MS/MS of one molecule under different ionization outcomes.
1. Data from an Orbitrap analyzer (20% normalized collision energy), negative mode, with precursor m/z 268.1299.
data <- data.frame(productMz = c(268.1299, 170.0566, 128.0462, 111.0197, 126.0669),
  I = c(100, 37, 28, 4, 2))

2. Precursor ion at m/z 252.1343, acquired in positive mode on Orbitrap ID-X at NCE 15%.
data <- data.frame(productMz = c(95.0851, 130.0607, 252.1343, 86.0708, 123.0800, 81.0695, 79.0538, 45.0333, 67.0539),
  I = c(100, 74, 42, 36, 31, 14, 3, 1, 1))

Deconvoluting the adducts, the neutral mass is 269.1372 from 268.1299 as [M-H]-, 269.1376 from 252.1343 as [M+H-H2O]+.
1. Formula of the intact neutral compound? C12H19N3O4
2. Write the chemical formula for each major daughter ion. from the [M-H]- precursor, 170.0566 C6H8N3O3-; 128.0462 C4H6N3O2-; 111.0197 C4H3N2O2-
3. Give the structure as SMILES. O=C(CC1(O)CCCCC1)NCCc1nc(=O)o[nH]1
4. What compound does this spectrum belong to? 2-(1-hydroxycyclohexyl)-N-[2-(5-oxo-2,5-dihydro-1,2,4-oxadiazol-3-yl)ethyl]acetamide
